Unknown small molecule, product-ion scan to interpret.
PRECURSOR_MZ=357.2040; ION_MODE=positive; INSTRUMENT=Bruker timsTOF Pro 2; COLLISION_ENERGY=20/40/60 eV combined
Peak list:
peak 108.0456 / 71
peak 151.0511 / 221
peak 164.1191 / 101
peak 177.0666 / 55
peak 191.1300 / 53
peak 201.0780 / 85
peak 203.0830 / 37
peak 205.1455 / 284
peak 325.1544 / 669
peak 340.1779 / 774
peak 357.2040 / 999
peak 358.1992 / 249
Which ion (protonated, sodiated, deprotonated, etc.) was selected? [M+H]+
Provide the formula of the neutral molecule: C18H24N6O2
What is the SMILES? CC1c2nnc(C3CCCC3)n2CCN1C(=O)c1cc(C(N)=O)cn1C
